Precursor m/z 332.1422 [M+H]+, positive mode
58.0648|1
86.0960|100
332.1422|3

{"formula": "C17H21N3O2S", "fragments": "86.0960 C5H12N+", "groups": "amide; tertiary amine; furan; thiophene", "smiles": "C1(c2cccs2)=NN(C(=O)CN(CC)CC)C(c2ccco2)C1", "instrument": "Orbitrap ID-X", "collision_energy": "30% (normalized)"}
